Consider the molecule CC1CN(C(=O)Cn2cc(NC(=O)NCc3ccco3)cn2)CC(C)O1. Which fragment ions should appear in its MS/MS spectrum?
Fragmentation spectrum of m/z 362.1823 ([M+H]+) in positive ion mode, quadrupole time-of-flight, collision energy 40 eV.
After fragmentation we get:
above 30% of base peak: 81.0342 [C5H5O+],122.0353 [C5H4N3O+] | 5-30%: 98.0969 [C6H12N+],128.1076 [C7H14NO+],150.0667 [C7H8N3O+],207.0889 [C9H11N4O2+],247.1198 [C12H15N4O2+],265.1302 [C12H17N4O3+]
CCS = 197.5
